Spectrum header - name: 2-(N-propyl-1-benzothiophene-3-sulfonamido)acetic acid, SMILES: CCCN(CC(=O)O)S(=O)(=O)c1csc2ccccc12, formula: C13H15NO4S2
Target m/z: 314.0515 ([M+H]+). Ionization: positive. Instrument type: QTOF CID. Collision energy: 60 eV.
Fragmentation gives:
STRONG (30-100%): 89.039,121.011,133.011
MEDIUM (5-30%): 149.006
WEAK (0-5%): 77.039
CCS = 160.7
